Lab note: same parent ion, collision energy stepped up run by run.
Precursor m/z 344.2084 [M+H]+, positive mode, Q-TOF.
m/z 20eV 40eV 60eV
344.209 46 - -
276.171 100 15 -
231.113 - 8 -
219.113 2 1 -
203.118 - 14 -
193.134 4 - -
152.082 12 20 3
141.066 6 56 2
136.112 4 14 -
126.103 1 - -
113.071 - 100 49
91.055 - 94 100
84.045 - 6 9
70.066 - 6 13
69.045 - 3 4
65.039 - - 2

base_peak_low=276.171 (C15H22N3O2+); base_peak_high=91.055 (C7H7+)
fragments	276.171 C15H22N3O2+, 203.118 C12H15N2O+, 152.082 C7H10N3O+, 141.066 C6H9N2O2+, 136.112 C9H14N+, 113.071 C5H9N2O+, 91.055 C7H7+, 70.066 C4H8N+
formula	C18H25N5O2
smiles	CCN(Cc1ccccc1)C(=O)CNC(=O)NC(C)Cn1ccnc1
name	N-benzyl-N-ethyl-2-({[1-(1H-imidazol-1-yl)propan-2-yl]carbamoyl}amino)acetamide
